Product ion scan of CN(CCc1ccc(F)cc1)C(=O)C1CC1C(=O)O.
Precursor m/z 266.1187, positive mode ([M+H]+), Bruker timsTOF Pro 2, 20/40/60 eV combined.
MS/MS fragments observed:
m/z (Th)   rel_int
77.040     24
97.046     3
101.039    2
102.048    3
103.055    72
113.024    5
123.062    100
154.104    7
220.113    2
248.109    71
266.119    6
Collision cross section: 155.0
